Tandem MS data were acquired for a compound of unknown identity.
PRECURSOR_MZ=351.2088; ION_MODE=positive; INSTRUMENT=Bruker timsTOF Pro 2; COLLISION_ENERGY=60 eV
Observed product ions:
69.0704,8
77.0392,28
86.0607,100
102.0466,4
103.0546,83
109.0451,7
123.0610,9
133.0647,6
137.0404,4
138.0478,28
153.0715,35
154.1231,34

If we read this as [M+H]+, the neutral should be 351.2088 - 1.0073 = 350.2015 Da.
We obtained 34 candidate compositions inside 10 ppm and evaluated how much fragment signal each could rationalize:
C19H27FN2O3 +2.7 ppm, 90%
C13H28FN6O2P +5.7 ppm, 76%
C12H24F2N8O2 +7.1 ppm, 67%
Fragment-based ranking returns C19H27FN2O3; error = +2.7 ppm, RDBE = 7.
Peak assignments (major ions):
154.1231 C9H16NO+, loss of C10H12FNO2
153.0715 C9H10FO+, loss of C10H18N2O2
138.0478 C8H7FO+, loss of C11H21N2O2
103.0546 C8H7+, loss of C11H21FN2O3
86.0607 C4H8NO+, loss of C15H20FNO2
We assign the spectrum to 4-(cyclobutylmethyl)-N-[1-(2-fluoro-6-methoxyphenyl)ethyl]morpholine-3-carboxamide, formula C19H27FN2O3, SMILES COc1cccc(F)c1C(C)NC(=O)C1COCCN1CC1CCC1.
